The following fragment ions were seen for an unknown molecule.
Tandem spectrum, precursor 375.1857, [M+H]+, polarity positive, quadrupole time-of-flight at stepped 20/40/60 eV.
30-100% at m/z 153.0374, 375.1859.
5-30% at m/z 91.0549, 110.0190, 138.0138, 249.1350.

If [M+H]+ is correct, the neutral compound is 375.1857 - 1.0073 = 374.1784 Da.
How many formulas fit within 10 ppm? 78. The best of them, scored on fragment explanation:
C12H26N10S2 +0.2 ppm, 100%
C17H20F2N8 +1.4 ppm, 100%
C14H21F3N8O -1.7 ppm, 100%
C19H26N4O2S +2.1 ppm, 100%
C11H22N10O5 +2.6 ppm, 100%
Coverage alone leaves C19H26N4O2S and C12H26N10S2 tied. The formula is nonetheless C19H26N4O2S (+2.1 ppm, RDBE 9).
Proposed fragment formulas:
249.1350 C12H17N4O2+, loss of C7H10S
153.0374 C8H9OS+, loss of C11H18N4O
110.0190 C6H6S+, loss of C13H21N4O2
Everything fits CCOc1ccnc(N2CCCN(C(=O)c3cc(C)c(CC)s3)CC2)n1, a C19H26N4O2S molecule.
